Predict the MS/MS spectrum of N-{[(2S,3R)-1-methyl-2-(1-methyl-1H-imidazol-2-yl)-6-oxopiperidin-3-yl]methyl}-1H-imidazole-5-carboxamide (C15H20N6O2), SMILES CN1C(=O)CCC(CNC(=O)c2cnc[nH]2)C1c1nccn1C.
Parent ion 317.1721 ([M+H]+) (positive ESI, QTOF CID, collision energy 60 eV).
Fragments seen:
80.050 11 / 81.058 18 / 95.024 53 / 95.061 20
96.081 100 / 120.069 13 / 121.077 51 / 124.076 62
133.077 57 / 135.092 42 / 147.092 16 / 163.087 18
